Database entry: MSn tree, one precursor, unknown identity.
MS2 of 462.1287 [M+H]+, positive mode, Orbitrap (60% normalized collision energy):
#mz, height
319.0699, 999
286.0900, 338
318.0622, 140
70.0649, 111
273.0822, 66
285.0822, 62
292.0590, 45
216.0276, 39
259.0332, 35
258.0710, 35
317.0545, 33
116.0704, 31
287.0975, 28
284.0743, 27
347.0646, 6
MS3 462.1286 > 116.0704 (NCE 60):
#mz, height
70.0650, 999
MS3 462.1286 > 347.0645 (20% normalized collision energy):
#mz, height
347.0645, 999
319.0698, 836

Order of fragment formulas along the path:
C25H21FN3O3S+ -(C20H11FN2OS)-> C5H10NO2+
C25H21FN3O3S+ -(C5H9NO2)-> C20H12FN2OS+
Question: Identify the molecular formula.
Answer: C25H20FN3O3S
Question: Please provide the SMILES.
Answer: c1cc(-c2cc(-c3ccccc3)nc(SCC(=O)N3CCCC3C(=O)O)c2C#N)ccc1F
